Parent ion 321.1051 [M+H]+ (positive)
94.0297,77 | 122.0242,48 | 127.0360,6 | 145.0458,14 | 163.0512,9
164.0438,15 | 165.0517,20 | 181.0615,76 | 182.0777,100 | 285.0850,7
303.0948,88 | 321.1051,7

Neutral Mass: 320.0972
Candidate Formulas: C17H18FO3P (+0.2 ppm), C16H14F2N2O3 (+1.8 ppm), C11H18ClFN6S (-2.5 ppm), C10H16N4O8 (+3.2 ppm), C16H17ClF4 (+7.3 ppm); 70 CHNOPSFCl formulas within 10 ppm
Formula: C16H14F2N2O3
Smiles: O=C(c1ncccc1O)N1CC(O)CC1c1cc(F)ccc1F
Instrument: Bruker timsTOF Pro 2
Collision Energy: stepped 20/40/60 eV
Ccs: 165.9
